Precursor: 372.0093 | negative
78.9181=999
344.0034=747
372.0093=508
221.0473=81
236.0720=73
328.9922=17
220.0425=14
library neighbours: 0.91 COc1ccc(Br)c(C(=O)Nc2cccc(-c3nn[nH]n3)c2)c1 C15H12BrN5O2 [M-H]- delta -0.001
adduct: [M-H]-
formula: C15H12BrN5O2
fragments: 78.9181 Br-
smiles: COc1ccc(C(=O)Nc2cccc(-c3nnn[nH]3)c2)c(Br)c1
name: 2-bromo-4-methoxy-N-[3-(1H-1,2,3,4-tetrazol-5-yl)phenyl]benzamide
instrument: Bruker timsTOF Pro 2
collision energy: 20/40/60 eV combined
ccs: 197.4
